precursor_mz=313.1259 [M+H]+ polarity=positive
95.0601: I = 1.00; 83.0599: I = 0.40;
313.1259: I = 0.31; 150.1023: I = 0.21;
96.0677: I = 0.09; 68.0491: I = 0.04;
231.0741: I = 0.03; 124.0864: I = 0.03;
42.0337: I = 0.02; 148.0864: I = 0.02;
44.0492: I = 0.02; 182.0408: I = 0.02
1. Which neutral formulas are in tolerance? C19H20O2S (+0.7 ppm), C7H12F4N10 (+1.2 ppm), C12H20N6S2 (-1.5 ppm), C11H24N2O4S2 (+2.8 ppm), C14H15F3N4O (-3.8 ppm); 21 CHNOPSFCl formulas within 5 ppm
2. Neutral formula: C14H15F3N4O
3. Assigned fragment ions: 150.1023 C8H12N3+, 96.0677 C5H8N2+, 95.0601 C5H7N2+, 83.0599 C4H7N2+, 68.0491 C4H6N+
4. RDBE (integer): 8
5. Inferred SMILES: Cn1cncc1CN1CC(Oc2ccnc(C(F)(F)F)c2)C1
6. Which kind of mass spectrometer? Orbitrap ID-X
7. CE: NCE 20/30/60 merged
